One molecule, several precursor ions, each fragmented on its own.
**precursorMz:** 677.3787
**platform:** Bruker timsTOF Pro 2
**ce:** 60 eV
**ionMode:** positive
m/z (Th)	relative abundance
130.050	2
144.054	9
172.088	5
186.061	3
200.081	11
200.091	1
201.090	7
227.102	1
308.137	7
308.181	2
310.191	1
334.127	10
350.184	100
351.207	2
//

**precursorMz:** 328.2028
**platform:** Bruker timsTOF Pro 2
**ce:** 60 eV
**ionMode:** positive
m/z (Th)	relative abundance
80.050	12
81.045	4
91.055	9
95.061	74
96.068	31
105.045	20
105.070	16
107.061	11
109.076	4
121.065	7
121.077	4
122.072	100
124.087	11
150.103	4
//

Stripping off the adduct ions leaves 327.1947 from 677.3787 as [2M+Na]+, 327.1955 from 328.2028 as [M+H]+.
{"formula": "C19H25N3O2", "fragments": "from the [M+H]+ precursor, 122.072 C6H8N3+, 105.070 C8H9+, 105.045 C6H5N2+, 96.068 C5H8N2+, 95.061 C5H7N2+", "smiles": "Cc1ccc(C(C)C)c(OC(C)C(=O)N2CCc3[nH]ncc3C2)c1"}
